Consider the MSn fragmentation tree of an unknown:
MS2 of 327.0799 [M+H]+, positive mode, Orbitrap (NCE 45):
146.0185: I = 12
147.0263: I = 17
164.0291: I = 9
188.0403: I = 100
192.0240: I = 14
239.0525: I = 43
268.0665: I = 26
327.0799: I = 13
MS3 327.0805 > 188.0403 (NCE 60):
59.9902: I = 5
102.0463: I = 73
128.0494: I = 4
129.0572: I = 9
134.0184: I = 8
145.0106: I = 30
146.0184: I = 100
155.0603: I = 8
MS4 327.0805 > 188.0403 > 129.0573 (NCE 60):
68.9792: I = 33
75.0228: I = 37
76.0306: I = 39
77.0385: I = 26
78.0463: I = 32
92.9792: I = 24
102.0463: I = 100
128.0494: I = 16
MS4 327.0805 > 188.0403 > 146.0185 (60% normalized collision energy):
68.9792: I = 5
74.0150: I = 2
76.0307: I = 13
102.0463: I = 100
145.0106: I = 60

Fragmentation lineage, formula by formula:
C17H15N2O3S+ -(C7H7O3)-> C10H8N2S+ -(CHNS)-> C9H7N+
C17H15N2O3S+ -(C7H7O3)-> C10H8N2S+ -(CH2N2)-> C9H6S+
What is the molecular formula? C17H14N2O3S. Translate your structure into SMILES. Nc1nc(-c2ccc(Oc3ccccc3)cc2)c(CC(=O)O)s1. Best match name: 2-(2-amino-4-(4-phenoxyphenyl)thiazol-5-yl)acetic acid.
